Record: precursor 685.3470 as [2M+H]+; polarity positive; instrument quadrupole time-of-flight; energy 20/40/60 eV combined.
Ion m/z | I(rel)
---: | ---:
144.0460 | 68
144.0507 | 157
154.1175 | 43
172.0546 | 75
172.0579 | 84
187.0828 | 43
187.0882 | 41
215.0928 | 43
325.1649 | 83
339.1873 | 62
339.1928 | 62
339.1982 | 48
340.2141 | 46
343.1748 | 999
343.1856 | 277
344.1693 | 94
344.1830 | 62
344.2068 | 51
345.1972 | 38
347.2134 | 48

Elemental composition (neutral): C18H22N4O3
Q: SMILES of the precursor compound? C1CCC(C2COCCN2C(=O)c2ccc(-n3ccnn3)cc2)C1O
